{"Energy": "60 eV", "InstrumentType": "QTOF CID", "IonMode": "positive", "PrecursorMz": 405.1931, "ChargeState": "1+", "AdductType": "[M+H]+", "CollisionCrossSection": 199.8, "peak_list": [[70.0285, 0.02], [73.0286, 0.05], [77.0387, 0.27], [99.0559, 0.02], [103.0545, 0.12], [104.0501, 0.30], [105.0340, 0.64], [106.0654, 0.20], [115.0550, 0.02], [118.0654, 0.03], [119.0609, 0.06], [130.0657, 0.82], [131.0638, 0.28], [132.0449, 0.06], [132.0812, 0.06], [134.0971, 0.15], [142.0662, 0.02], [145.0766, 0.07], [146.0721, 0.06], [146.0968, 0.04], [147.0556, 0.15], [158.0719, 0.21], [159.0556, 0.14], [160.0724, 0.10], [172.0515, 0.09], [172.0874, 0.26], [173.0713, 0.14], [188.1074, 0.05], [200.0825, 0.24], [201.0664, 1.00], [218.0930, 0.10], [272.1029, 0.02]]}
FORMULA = C23H24N4O3
SMILES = c12ccccc1N(C(=O)CCNC(=O)CCc1nnc(-c3ccccc3)o1)CCC2
